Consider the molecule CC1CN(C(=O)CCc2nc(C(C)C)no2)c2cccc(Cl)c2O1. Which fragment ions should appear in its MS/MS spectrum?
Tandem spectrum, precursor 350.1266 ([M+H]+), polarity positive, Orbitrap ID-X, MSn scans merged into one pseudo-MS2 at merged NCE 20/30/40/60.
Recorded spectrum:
0-5% | 97.0394	100.0390	154.0050	182.0364	266.0578
5-30% | 54.0337	69.0083	173.0597	184.0523	350.1267
30-100% | 55.0177	125.0342	167.0813
